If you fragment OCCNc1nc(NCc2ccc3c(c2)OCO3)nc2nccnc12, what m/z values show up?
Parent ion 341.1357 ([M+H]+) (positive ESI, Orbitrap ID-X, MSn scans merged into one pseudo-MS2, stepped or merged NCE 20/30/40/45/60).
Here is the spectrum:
135.044,100 51.023,39 341.135,32 77.038,30 95.049,12 105.033,11 79.054,11 219.099,8 105.045,3
